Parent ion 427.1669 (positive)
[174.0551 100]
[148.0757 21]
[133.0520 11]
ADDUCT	[M+H]+
FORMULA	C23H23FN2O5
FRAGMENTS	174.0551 C10H8NO2+, 148.0757 C9H10NO+
NAME	CBP/p300-IN-1
SMILES	COc1ccc2c(c1)c(C(=O)Nc1cc(C(=O)OC(C)(C)C)ccc1F)cn2C(C)=O
INSTRUMENT	Orbitrap ID-X
COLLISION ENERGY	NCE 60
